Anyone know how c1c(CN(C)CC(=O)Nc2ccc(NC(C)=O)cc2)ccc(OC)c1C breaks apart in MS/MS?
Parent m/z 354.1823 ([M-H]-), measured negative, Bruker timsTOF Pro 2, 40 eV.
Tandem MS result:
BIG PEAKS (above 30% of base peak) | 148.077 [C9H10NO-] / 149.072 [C8H9N2O-]
MID-SIZE PEAKS (5-30%) | 106.054 [C6H6N2-] / 132.044 [C8H6NO-] / 175.052 [C9H7N2O2-] / 189.066 [C10H9N2O2-]
SMALL PEAKS (below 5%) | 133.041 [C7H5N2O-]
Collision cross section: 201.8
